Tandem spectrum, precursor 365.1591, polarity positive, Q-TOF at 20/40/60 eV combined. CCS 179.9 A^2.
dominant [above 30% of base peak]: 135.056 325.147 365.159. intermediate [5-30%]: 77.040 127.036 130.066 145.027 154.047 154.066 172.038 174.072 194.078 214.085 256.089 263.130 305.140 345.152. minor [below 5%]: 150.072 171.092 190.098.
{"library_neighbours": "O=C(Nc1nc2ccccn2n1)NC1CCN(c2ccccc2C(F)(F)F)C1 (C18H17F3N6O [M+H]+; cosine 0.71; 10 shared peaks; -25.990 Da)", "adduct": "[M+H]+", "neutral_mass": "364.1511", "formula": "C18H19F3N4O", "fragments": "345.152 C18H19F2N4O+, 325.147 C18H18FN4O+, 305.140 C18H17N4O+, 214.085 C11H11F3N+, 190.098 C10H12N3O+, 172.038 C8H5F3N+, 145.027 C7H4F3+, 135.056 C7H7N2O+", "name": "N-{1-[2-(trifluoromethyl)phenyl]pyrrolidin-3-yl}-1H,4H,5H,6H-cyclopenta[c]pyrazole-3-carboxamide", "smiles": "O=C(NC1CCN(c2ccccc2C(F)(F)F)C1)c1n[nH]c2c1CCC2"}
